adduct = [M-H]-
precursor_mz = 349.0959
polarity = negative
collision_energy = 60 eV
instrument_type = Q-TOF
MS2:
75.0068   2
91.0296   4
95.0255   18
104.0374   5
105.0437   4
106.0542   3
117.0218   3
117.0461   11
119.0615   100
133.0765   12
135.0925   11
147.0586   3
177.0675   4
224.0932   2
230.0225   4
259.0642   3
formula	C17H19ClN2O4
groups	carboxylic acid, methoxy, benzene ring, pyrazole, aryl chloride
smiles	COc1cc(Cl)ccc1Cn1cc(C2OCCCC2C(=O)O)cn1
